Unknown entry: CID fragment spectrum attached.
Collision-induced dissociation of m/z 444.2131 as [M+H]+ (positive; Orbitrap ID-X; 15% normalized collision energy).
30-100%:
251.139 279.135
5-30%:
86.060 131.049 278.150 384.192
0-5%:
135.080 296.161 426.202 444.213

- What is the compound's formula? C23H29N3O6
- 2D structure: Cc1cc(C(C(=O)N2CC(O)CC2C(=O)NC(CC(=O)O)c2ccccc2)C(C)C)on1
- Compound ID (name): VHL Ligand 8
